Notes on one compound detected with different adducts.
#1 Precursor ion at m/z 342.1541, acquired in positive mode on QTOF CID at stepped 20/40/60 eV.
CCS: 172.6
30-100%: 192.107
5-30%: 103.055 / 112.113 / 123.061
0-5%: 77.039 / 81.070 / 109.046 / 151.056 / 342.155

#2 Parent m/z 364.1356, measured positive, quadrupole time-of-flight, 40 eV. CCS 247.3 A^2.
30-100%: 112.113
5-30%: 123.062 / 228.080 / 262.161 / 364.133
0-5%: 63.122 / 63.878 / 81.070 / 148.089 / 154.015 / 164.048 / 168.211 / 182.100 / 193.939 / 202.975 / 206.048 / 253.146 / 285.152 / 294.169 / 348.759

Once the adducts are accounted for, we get 341.1468 from 342.1541 as [M+H]+, 341.1464 from 364.1356 as [M+Na]+.
What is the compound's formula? C17H24FNO3S. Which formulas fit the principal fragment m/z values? from the [M+H]+ precursor, 192.107 C8H18NO2S+; 123.061 C8H8F+; 112.113 C7H14N+; 103.055 C8H7+; 81.070 C6H9+. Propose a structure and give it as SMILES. CN(C(=O)CCc1cccc(F)c1)C1CCCCC1S(C)(=O)=O.
